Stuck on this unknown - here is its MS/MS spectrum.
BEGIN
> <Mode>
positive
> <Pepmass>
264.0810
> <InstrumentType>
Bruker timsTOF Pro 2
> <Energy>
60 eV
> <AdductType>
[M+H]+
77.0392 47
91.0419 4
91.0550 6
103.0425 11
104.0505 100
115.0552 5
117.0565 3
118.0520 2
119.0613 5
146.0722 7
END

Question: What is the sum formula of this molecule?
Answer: C12H13N3O2S
Question: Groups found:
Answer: benzene ring
Question: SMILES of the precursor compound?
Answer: c1ccccc1-c1nnc(S(C)(=O)=O)n1CC=C
